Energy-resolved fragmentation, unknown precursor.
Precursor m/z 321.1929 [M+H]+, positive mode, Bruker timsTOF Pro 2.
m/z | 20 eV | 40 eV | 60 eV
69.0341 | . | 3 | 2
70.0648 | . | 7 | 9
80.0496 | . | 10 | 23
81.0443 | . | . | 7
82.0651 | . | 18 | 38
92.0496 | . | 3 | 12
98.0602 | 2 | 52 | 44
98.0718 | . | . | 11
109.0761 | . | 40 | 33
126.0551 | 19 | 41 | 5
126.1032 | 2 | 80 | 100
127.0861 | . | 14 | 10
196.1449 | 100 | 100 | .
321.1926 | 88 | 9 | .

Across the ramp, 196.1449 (C10H18N3O+) is the base peak at the low end and 126.1032 (C6H12N3+) at the high end.
{"fragments": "196.1449 C10H18N3O+; 127.0861 C6H11N2O+; 126.1032 C6H12N3+; 126.0551 C6H8NO2+; 109.0761 C6H9N2+; 98.0602 C5H8NO+; 92.0496 C6H6N+; 82.0651 C5H8N+", "formula": "C16H24N4O3", "smiles": "CC(C)c1nc(C2CCN(C(=O)C3CCNC(=O)C3)CC2)no1"}
